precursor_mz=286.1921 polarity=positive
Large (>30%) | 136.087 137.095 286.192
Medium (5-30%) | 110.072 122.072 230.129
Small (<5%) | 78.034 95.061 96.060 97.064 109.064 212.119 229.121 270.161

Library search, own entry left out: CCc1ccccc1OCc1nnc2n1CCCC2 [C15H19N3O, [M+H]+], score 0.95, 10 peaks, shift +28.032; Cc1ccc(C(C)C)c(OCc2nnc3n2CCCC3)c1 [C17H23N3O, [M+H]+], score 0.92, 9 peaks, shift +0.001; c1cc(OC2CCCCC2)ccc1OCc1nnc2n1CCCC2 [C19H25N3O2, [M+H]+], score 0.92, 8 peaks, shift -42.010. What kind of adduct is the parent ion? [M+H]+. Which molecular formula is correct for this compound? C17H23N3O. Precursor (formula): C17H24N3O+. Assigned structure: CC(C)(C)c1ccc(OCc2nnc3n2CCCC3)cc1. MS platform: Bruker timsTOF Pro 2. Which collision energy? stepped 20/40/60 eV. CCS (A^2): 178.3.
